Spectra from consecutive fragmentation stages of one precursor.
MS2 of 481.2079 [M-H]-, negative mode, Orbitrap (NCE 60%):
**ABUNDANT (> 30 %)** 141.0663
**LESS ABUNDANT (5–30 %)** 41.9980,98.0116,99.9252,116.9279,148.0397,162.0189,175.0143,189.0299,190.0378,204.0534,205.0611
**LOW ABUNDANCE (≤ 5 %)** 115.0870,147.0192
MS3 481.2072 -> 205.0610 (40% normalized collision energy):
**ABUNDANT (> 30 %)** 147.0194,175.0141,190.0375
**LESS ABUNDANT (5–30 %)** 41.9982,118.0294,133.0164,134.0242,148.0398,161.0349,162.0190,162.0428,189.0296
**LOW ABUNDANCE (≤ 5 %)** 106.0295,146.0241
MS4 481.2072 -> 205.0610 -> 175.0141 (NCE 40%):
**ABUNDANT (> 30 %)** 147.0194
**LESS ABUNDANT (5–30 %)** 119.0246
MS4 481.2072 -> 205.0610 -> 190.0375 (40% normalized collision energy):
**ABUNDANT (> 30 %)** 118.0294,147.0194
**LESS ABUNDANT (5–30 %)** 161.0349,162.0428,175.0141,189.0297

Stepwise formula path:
C25H29N4O6- -(C15H20N2O3)-> C10H9N2O3- -(C2H6)-> C8H3N2O3-
C25H29N4O6- -(C15H20N2O3)-> C10H9N2O3- -(CH3)-> C9H6N2O3-
Formula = C25H30N4O6
Smiles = COc1cc2ncn(CC(=O)NC(C(=O)NCCc3ccc(O)cc3)C(C)C)c(=O)c2cc1OC
